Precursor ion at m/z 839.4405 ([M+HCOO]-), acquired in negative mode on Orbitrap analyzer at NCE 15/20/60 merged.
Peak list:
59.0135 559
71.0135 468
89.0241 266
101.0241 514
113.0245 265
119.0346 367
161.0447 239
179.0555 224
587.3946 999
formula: C42H66O14
smiles: C(=O)(OC1OC(CO)C(O)C(O)C1O)C12CCC(C)(C)CC1C1=CCC3C4(C)CCC(OC5OC(C)C(O)C(O)C5O)C(C)(C)C4CCC3(C)C1(C(=O)O)CC2
main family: Rubiaceae
